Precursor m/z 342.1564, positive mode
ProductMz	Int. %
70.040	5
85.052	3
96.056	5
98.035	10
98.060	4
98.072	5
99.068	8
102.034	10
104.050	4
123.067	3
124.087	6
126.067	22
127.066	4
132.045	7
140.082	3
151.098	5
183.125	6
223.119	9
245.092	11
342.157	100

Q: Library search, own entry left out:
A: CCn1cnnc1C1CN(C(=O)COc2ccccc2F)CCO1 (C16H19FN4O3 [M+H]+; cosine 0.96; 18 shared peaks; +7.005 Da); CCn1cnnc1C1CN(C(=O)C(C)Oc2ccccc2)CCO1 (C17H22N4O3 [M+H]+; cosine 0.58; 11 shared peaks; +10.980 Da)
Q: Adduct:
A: [M+H]+
Q: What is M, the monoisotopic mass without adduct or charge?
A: 341.1488
Q: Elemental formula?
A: C17H19N5O3
Q: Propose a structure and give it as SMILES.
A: CCn1cnnc1C1CN(C(=O)COc2ccc(C#N)cc2)CCO1
Q: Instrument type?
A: Bruker timsTOF Pro 2
Q: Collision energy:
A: stepped 20/40/60 eV
Q: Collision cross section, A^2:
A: 171.2
